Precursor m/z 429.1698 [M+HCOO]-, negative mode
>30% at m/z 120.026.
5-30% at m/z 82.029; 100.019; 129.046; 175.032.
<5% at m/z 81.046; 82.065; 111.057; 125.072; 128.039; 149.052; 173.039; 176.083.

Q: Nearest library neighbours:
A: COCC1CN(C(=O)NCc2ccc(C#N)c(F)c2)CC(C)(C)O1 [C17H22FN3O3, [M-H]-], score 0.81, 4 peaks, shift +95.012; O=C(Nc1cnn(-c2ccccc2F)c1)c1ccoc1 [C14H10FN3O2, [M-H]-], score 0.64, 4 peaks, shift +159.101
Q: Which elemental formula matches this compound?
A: C19H21FN6O2
Q: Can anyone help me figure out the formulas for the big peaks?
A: 120.026 C7H3FN-, 100.019 C7H2N-, 82.029 C4H4NO-
Q: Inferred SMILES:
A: CN1C(=O)CCC(NC(=O)NCc2ccc(C#N)c(F)c2)C1c1ccnn1C
Q: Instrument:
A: Bruker timsTOF Pro 2
Q: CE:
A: 60 eV
Q: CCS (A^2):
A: 201.5
